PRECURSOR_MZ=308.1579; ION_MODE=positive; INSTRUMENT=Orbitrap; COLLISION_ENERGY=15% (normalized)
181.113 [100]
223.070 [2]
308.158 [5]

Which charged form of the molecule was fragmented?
[M+H]+
Formula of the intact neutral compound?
C16H22FN3S
Precursor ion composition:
C16H23FN3S+
Any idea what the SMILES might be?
Fc1ccc(N2CCN(C(=S)NC3CCCC3)CC2)cc1
